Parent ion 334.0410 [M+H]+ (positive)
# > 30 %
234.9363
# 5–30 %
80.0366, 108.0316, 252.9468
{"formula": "C11H16IN3O", "fragments": "234.9363 C5H4IN2O+, 108.0316 C5H4N2O+, 80.0366 C4H4N2+", "groups": "amide, pyrazole", "smiles": "Cn1cc(I)c(C(=O)N2CCCCCC2)n1", "instrument": "Orbitrap ID-X", "collision_energy": "NCE 60"}
